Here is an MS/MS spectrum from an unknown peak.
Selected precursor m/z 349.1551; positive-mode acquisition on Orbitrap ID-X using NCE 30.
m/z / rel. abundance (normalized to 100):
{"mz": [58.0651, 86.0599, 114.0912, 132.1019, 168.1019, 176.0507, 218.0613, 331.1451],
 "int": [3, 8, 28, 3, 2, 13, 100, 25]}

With [M+H]+ as the ion type, we get M = 349.1551 - 1.0073 = 348.1478.
34 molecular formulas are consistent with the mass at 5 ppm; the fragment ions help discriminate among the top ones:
C14H26ClN4O2P -1.1 ppm, 100%
C18H21FN2O4 -2.0 ppm, 100%
C9H23F2N6O4P -2.4 ppm, 99%
C10H23ClF2N6O3 -2.9 ppm, 99%
Parsimony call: C18H21FN2O4 (-2.0 ppm, RDBE 9) beats C14H26ClN4O2P, which covers the fragments equally but needs more heteroatom kinds.
Working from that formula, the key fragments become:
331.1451 C18H20FN2O3+, loss of water (H2O)
218.0613 C12H9FNO2+, loss of C6H13NO2
176.0507 C10H7FNO+, loss of C8H15NO3
132.1019 C6H14NO2+, loss of C12H8FNO2
114.0912 C6H12NO+, loss of C12H10FNO3
86.0599 C4H8NO+, loss of C14H14FNO3
These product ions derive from C1(CCO)COCCN1C(=O)CCc1ncc(-c2ccccc2F)o1, molecular formula C18H21FN2O4.
